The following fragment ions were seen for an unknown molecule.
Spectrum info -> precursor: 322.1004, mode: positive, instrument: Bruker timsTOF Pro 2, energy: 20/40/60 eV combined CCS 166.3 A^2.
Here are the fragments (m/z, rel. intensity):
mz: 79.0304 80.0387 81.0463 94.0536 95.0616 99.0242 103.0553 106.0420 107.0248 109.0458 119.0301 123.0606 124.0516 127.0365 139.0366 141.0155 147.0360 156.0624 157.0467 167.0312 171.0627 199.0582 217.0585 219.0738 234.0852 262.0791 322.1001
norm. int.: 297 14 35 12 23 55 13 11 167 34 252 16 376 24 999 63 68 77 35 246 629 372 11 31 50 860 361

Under [M+H]+, neutral M equals 322.1004 - 1.0073 = 321.0931 Da.
Exam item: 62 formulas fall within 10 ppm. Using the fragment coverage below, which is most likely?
C12H14F3N3O4 -1.6 ppm, 100%
C15H13F2N3O3 +1.9 ppm, 100%
C10H14ClF2N7O +4.6 ppm, 100%
Spectrum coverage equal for C15H13F2N3O3 and C12H14F3N3O4. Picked C15H13F2N3O3, +1.9 ppm, RDBE 10.
Which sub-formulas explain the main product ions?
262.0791 C13H10F2N3O+, loss of C2H4O2
199.0582 C10H9F2O2+, loss of C5H5N3O
171.0627 C9H9F2O+, loss of C6H5N3O2
167.0312 C9H5F2O+, loss of C6H9N3O2
139.0366 C8H5F2+, loss of C7H9N3O3
Thus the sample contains methyl 2-(2,5-difluorophenyl)-2-[(pyrazin-2-yl)formamido]propanoate (C15H13F2N3O3), drawn as COC(=O)C(C)(NC(=O)c1cnccn1)c1cc(F)ccc1F.
